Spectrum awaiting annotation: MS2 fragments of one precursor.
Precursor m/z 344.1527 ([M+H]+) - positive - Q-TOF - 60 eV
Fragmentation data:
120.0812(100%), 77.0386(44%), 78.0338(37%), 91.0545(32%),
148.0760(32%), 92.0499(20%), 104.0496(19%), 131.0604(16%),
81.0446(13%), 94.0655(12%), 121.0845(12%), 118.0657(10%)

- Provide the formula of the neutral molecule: C17H18FN5O2
- Identify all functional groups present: amide; aniline nitrogen; benzene ring; pyrrolidine; aryl fluoride
- Top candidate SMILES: CC(=O)Nc1ccc(F)c(NC(=O)c2ccc(N3CCCC3)nn2)c1
